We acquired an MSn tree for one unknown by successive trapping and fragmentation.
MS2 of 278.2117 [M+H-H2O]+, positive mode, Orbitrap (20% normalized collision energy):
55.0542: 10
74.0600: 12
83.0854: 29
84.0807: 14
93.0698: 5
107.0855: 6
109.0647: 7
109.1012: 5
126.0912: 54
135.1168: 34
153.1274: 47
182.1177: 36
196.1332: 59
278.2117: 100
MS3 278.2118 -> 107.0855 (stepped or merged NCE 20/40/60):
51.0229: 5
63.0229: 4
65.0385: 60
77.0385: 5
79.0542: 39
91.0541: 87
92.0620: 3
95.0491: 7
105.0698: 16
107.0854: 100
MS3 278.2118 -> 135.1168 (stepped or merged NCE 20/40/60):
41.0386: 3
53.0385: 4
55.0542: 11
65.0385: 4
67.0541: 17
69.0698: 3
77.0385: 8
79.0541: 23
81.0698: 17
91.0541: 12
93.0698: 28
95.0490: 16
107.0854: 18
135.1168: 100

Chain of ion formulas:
C17H28NO2+ -(C9H17NO2)-> C8H11+
C17H28NO2+ -(C7H13NO2)-> C10H15+
Formula: C17H29NO3
Smiles: CC(O)(CC(=O)NC1CCOC2(CCCCC2)C1)C1CC1
